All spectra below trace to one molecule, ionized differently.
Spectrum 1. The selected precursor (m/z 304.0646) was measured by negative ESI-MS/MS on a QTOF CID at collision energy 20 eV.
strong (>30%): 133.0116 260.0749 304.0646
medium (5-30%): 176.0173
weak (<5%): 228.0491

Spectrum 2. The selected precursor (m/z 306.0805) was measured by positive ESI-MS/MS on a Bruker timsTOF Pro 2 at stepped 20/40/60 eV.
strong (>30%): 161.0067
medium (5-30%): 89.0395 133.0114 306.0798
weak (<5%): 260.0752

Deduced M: 305.0719 from 304.0646 as [M-H]-, 305.0732 from 306.0805 as [M+H]+.
Identify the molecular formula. C15H15NO4S. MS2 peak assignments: from the [M+H]+ precursor, 161.0067 C9H5OS+; 133.0114 C8H5S+. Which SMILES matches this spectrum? COC1(C(=O)O)CCN(C(=O)c2csc3ccccc23)C1.
